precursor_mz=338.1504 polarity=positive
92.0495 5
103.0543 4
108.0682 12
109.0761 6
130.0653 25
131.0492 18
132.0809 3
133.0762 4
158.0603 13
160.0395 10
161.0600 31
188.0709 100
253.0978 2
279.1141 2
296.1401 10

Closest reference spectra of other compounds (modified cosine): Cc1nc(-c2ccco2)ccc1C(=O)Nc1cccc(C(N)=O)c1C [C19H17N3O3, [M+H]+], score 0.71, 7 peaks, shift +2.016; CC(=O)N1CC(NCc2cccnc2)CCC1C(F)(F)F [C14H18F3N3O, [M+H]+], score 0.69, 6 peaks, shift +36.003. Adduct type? [M+H]+. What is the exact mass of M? 337.1426. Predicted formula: C19H19N3O3. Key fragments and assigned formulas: 296.1401 C17H18N3O2+, 188.0709 C11H10NO2+, 161.0600 C10H9O2+, 160.0395 C9H6NO2+, 158.0603 C10H8NO+, 131.0492 C9H7O+, 130.0653 C9H8N+, 108.0682 C6H8N2+. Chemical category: Organoheterocyclic compounds > Benzodiazepines. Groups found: amide, aniline nitrogen, benzene ring. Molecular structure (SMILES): CC(=O)N1N=C(c2ccc(N)cc2)c2cc3c(cc2CC1C)OCO3. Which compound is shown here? Talampanel. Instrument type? Orbitrap ID-X. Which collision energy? 60% (normalized).
